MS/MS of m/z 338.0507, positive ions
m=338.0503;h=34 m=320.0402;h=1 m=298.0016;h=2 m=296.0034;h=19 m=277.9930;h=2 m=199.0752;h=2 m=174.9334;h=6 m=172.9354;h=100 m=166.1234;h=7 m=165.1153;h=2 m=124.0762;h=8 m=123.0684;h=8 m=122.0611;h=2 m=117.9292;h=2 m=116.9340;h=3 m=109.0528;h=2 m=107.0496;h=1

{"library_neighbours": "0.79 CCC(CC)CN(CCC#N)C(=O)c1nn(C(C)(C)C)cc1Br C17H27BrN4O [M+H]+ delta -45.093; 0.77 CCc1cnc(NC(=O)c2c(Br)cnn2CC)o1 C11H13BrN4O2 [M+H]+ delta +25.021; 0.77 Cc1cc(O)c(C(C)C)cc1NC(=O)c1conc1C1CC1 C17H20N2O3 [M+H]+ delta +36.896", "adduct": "[M+H]+", "formula": "C14H16BrN3O2", "rdbe": "8", "smiles": "Cc1cc(OC(C)C)ccc1NC(=O)c1[nH]ncc1Br", "instrument": "Bruker timsTOF Pro 2", "collision_energy": "20/40/60 eV combined", "ccs": "172.6"}
